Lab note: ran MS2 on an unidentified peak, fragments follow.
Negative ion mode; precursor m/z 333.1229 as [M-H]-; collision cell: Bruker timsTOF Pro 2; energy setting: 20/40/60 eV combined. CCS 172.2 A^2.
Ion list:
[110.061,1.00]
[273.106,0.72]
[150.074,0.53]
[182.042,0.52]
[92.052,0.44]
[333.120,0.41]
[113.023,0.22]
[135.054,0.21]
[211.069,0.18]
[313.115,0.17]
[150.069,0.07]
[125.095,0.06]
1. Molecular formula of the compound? C15H18F4N2O2
2. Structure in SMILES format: CC(NC(=O)N1CCC(O)(C(F)F)CC1)c1ccc(F)cc1F
